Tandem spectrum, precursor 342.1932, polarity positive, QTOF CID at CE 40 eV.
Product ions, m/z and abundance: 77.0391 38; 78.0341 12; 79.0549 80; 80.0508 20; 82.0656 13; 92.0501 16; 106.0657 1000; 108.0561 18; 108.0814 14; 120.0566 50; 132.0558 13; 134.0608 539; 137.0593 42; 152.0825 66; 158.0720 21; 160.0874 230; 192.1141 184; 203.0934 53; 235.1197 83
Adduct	[M+H]+
Formula	C18H23N5O2
Smiles	COC1CC(CNC(=O)c2cccn2C2CC2)N(c2ccncn2)C1
